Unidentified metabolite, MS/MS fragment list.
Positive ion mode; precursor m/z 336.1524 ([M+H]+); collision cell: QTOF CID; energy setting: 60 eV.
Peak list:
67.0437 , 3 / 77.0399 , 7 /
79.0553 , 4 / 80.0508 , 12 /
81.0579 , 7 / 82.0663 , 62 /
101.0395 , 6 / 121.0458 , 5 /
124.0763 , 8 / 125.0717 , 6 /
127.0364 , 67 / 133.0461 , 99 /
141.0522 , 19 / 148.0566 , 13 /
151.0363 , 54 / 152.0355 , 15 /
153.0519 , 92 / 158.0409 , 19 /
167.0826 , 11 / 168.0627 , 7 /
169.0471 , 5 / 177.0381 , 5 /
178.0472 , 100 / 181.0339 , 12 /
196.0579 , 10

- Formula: C17H19F2N3O2
- Deduced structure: o1nc(C)c(C(C)NC(=O)N2CCc3c(F)cc(F)cc3C2)c1C
